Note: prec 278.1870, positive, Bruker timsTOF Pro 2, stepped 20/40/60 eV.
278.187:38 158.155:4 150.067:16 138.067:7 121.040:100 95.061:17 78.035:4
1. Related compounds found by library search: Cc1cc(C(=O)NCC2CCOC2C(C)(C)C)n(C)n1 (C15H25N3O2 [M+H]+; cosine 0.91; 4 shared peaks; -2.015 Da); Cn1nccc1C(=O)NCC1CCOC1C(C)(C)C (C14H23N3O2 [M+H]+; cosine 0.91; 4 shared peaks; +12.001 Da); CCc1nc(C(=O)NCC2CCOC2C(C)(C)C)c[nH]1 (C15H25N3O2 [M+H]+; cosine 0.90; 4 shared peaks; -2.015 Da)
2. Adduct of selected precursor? [M+H]+
3. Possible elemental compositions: C15H23N3O2 (+2.5 ppm), C14H28ClNO2 (-4.1 ppm), C10H24ClN7 (+5.6 ppm), C8H20FN9O (+8.1 ppm); 8 CHNOPSFCl formulas within 10 ppm
4. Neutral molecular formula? C15H23N3O2
5. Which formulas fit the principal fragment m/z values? 150.067 C7H8N3O+; 121.040 C6H5N2O+; 95.061 C5H7N2+
6. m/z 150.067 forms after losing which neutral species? C8H16O
7. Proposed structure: CC(C)(C)C1OCCC1CNC(=O)Nc1cccnc1
